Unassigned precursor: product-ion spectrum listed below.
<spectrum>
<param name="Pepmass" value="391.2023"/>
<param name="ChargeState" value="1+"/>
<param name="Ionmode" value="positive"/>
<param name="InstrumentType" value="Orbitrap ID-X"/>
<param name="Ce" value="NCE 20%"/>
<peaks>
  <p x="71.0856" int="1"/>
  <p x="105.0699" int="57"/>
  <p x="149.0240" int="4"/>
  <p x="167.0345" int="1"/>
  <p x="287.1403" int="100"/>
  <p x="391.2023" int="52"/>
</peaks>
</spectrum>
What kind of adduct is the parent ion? [M+H]+. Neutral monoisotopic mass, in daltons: 390.1943. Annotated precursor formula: C24H27N2O3+. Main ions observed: 287.1403 C16H19N2O3+; 149.0240 C8H5O3+; 105.0699 C8H9+. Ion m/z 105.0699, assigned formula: C8H9+. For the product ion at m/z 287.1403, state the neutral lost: C8H8. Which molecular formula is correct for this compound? C24H26N2O3. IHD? 13. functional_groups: amide, benzene ring, pyridine. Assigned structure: c1(=O)cc(C)n(CC(=O)NCCc2ccccc2)cc1OCc1ccc(C)cc1.
